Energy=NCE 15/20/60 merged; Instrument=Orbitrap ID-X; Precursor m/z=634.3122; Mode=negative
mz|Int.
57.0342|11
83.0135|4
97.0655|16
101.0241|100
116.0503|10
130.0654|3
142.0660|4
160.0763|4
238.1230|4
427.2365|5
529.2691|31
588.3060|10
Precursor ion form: [M+HCOO]-
Which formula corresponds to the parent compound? C34H43N3O6
Proposed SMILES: CC(=O)NC1CC(=O)C23C(=O)NC(Cc4c[nH]c5ccccc45)C2C(C)=C(C)C(O)C3C=CCC(C)C=C(C)C(O)C1O
